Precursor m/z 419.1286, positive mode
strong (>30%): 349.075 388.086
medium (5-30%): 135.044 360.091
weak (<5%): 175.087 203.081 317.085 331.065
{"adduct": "[M+H]+", "formula": "C20H20ClFN4O3", "neutral_losses": "CH5N (methylamine) to 388.086", "smiles": "CNC(=O)CNC(=O)c1cccc(NC2CCN(c3ccc(Cl)c(F)c3)C2=O)c1", "instrument": "Orbitrap ID-X", "collision_energy": "NCE 20%"}
